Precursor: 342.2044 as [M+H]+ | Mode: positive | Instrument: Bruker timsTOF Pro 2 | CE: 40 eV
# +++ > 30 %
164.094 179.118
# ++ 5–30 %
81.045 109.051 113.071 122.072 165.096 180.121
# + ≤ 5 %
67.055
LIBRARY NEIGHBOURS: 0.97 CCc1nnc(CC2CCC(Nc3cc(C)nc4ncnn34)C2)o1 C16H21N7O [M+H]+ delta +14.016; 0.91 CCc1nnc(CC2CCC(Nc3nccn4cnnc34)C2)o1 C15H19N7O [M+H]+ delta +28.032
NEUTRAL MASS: 341.1964
FORMULA: C17H23N7O
FRAGMENTS: 179.118 C10H15N2O+, 164.094 C7H10N5+, 113.071 C5H9N2O+, 81.045 C4H5N2+
SMILES: CCc1nnc(CC2CCC(Nc3c(C)c(C)nc4ncnn34)C2)o1
